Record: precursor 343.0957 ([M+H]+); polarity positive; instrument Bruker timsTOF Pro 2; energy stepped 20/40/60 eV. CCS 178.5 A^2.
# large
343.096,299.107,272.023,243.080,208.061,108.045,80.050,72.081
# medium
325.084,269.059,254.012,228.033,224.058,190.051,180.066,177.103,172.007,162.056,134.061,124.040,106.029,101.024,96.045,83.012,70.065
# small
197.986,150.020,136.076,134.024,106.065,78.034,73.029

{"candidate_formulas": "C14H18N2O6S (-0.4 ppm), C10H14F4N6OS (-0.5 ppm), C14H24ClFO2S2 (-1.8 ppm), C13H16FN4O4P (-2.6 ppm), C12H12F6N4O (-9.1 ppm); 103 CHNOPSFCl formulas within 10 ppm", "formula": "C14H18N2O6S", "precursor_ion": "C14H19N2O6S+", "fragments": "243.080 C10H15N2O3S+; 108.045 C6H6NO+; 80.050 C5H6N+", "smiles": "CC(C(=O)O)C(=O)Nc1cc(S(=O)(=O)N2CCCC2)ccc1O"}
